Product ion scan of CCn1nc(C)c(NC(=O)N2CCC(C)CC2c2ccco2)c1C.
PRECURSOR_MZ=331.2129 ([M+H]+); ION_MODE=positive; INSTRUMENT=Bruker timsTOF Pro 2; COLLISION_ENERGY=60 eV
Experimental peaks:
m/z;интенсивность;отнесение
166.0984;449;C8H12N3O+
138.0670;1000;C6H8N3O+
123.0436;70;
121.0407;119;C6H5N2O+
110.0717;71;C5H8N3+
96.0686;90;C5H8N2+
95.0593;176;C5H7N2+
69.0455;55;C3H5N2+
Collision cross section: 184.6
